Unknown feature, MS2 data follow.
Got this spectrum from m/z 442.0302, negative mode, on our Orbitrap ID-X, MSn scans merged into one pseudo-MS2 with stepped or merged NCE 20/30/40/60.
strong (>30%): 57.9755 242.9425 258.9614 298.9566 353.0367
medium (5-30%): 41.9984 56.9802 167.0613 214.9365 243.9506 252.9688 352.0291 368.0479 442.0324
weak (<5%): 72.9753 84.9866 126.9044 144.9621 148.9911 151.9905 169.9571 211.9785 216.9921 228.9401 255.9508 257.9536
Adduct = [M-H]-
Formula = C20H15Cl2N5OS
Smiles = Nn1c(SCC(=O)Nc2ccc3ccccc3c2)nnc1-c1ccc(Cl)c(Cl)c1
